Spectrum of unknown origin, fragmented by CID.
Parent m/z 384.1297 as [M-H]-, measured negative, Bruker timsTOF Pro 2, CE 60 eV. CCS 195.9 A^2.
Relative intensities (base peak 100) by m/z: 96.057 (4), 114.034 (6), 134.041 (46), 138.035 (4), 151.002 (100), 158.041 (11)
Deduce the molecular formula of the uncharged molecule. C19H20FN5OS
Please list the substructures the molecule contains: amide, benzene ring, thiazole, aryl fluoride
Please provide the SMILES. CCc1nc2n(n1)CCCC2NC(=O)c1csc(Cc2cccc(F)c2)n1
